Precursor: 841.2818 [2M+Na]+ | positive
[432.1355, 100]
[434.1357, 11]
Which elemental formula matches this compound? C22H23N3O3S. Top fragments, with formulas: 432.1355 C22H23N3NaO3S+. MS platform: Bruker timsTOF Pro 2. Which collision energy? stepped 20/40/60 eV. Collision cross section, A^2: 273.5.
